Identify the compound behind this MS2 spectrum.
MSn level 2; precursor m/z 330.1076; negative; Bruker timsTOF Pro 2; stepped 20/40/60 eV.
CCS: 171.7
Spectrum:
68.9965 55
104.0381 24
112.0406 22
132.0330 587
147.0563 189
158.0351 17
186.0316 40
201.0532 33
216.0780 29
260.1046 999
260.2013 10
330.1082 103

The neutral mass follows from [M-H]- as 330.1076 + 1.0073 = 331.1149 Da.
10 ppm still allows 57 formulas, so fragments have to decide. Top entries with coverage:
C14H16F3N3O3 +1.5 ppm, 99%
C12H13N9O3 +2.2 ppm, 99%
C17H15F2N3O2 +5.0 ppm, 99%
C16H17N3O5 -5.9 ppm, 99%
Product-ion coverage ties C14H16F3N3O3 with C12H13N9O3; formula assigned as C14H16F3N3O3 (+1.5 ppm, RDBE 7).
Fragment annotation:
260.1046 C13H14N3O3-, loss of CHF3
147.0563 C8H7N2O-, loss of C6H8F3NO2
132.0330 C7H4N2O-, loss of C7H11F3NO2
68.9965 CF3-, loss of C13H15N3O3
Possible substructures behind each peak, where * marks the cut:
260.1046 *C(O)C(C)(C)NC(=O)c1cnc2cc(OC)ccn12
147.0563 *c1cnc2cc(OC)ccn12
132.0330 *Oc1ccn2c(*)cnc2c1
68.9965 *C(F)(F)F
Taken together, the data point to COc1ccn2c(C(=O)NC(C)(C)C(O)C(F)(F)F)cnc2c1 (C14H16F3N3O3).
